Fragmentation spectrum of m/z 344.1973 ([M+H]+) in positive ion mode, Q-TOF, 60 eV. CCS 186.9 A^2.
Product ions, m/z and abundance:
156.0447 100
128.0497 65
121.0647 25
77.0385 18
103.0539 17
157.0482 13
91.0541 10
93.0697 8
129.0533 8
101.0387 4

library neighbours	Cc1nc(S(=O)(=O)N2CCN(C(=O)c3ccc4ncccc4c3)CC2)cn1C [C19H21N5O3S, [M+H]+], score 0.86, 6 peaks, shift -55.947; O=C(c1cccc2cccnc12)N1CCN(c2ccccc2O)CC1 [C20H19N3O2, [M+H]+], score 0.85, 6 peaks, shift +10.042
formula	C19H25N3O3
fragments	156.0447 C10H6NO+; 128.0497 C9H6N+; 121.0647 C8H9O+
groups	amide, benzene ring
smiles	Cc1n[nH]c(=O)c(C(=O)NCCc2ccc(OCC(C)C)cc2)c1C
